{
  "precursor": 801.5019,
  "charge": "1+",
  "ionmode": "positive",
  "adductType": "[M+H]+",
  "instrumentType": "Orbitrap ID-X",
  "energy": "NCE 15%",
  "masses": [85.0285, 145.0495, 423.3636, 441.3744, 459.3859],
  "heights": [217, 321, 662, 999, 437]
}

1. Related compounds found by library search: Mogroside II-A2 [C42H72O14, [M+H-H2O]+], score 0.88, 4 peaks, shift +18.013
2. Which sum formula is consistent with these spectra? C42H72O14
3. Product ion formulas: 459.3859 C30H51O3+, 441.3744 C30H49O2+, 423.3636 C30H47O+, 145.0495 C6H9O4+, 85.0285 C4H5O2+
4. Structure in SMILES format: OC1C(CO)OC(OC2CCC3C(=CCC4C3(C)C(O)CC3(C)C(C(C)CCC(OC5OC(CO)C(O)C(O)C5O)C(C)(C)O)CCC43C)C2(C)C)C(O)C1O
5. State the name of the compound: Mogroside IIe
6. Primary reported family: Cucurbitaceae
